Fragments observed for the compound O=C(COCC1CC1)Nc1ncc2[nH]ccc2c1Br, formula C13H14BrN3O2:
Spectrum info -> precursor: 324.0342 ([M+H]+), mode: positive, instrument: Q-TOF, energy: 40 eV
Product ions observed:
<mzs>118.053 119.061 133.064 143.048 144.056 173.059 194.956 196.972 210.974 211.982 221.967 223.983 251.977 269.988</mzs>
<intensities>36 58 41 28 142 30 139 21 28 355 369 559 999 34</intensities>
<ion>"C7H6N2+" "C7H7N2+" "" "" "C8H6N3+" "" "C7H4BrN2+" "C7H6BrN2+" "" "C7H7BrN3+" "C8H5BrN3+" "C8H7BrN3+" "C9H7BrN3O+" "C9H9BrN3O2+"</ion>
Ion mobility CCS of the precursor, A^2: 164.2
